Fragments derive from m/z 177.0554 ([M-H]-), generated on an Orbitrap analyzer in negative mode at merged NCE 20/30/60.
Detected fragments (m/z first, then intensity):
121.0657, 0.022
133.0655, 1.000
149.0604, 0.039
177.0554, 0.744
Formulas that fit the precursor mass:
C8H12F2S (-0.6 ppm), C10H10O3 (-1.8 ppm), C5H11ClN4O (+3.0 ppm)
What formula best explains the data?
C10H10O3
Calculated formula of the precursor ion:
C10H9O3-
Structure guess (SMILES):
CC1c2ccccc2OC1C(=O)O
